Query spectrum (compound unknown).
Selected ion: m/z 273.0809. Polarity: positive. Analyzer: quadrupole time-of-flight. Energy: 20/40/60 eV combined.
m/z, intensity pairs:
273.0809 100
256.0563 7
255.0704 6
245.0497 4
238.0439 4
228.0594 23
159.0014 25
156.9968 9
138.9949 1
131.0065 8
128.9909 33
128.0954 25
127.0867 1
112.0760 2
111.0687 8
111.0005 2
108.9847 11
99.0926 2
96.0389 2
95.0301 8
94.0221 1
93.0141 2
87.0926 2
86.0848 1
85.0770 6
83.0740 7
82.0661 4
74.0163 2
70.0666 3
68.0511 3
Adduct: [M+H]+
Fragments: 159.0014 C7H5ClFO+; 128.9909 C6H3ClF+; 128.0954 C6H12N2O+
Formula: C12H14ClFN2O2
Smiles: NC1CCN(C(=O)COc2ccc(F)c(Cl)c2)C1
